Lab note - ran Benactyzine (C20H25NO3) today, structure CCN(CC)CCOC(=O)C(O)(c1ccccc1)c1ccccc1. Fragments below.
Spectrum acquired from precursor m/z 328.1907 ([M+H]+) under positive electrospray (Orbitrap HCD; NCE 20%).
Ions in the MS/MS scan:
         m/z       I(rel)   assignment
     73.0284        0.199      C3H5O2+
     98.0964        0.045      C6H12N+
    100.1120        1.000      C6H14N+
    105.0335        0.029       C7H5O+
    116.1070        0.153     C6H14NO+
    118.1226        0.529     C6H16NO+
    167.0858        0.146      C13H11+
    183.0807        0.122     C13H11O+
    239.1069        0.244    C16H15O2+
    310.1805        0.345   C20H24NO2+
    328.1909        0.414   C20H26NO3+
